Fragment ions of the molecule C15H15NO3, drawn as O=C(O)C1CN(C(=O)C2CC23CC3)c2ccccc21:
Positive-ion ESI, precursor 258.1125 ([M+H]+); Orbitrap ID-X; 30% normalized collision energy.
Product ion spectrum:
# tall [over 30%]
67.0540	95.0489	118.0649	184.1119	258.1118
# medium [5 to 30%]
67.0177	155.0727	156.0805	157.0882	167.0727	183.0676	184.0755	186.1275	212.1068	230.1172
# short [up to 5%]
130.0649
